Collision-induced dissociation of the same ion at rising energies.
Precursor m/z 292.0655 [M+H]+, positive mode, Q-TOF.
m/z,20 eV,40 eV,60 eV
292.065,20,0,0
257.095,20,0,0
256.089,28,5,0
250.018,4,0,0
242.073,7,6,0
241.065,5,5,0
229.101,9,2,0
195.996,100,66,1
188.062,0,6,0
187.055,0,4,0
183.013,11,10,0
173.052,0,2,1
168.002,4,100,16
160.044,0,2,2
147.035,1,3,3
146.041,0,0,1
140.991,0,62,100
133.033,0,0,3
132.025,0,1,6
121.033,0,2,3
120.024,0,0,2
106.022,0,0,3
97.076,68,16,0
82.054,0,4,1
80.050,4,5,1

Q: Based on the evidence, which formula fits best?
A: C14H11ClFN3O
Q: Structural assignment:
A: n1c(CC2CC2)noc1-c1[nH]c2ccc(F)cc2c1Cl
